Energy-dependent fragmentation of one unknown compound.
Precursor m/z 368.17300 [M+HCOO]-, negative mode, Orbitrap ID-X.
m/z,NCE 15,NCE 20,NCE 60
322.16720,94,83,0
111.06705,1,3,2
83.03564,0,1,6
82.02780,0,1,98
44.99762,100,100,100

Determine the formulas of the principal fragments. 322.16720 C18H20N5O-, 82.02780 C2H2N4-
What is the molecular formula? C18H21N5O
Can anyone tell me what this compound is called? N-{4-[(4-ethoxybenzyl)amino]benzyl}-1H-1,2,4-triazol-5-amine
Elucidated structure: CCOc1ccc(CNc2ccc(CNc3ncn[nH]3)cc2)cc1
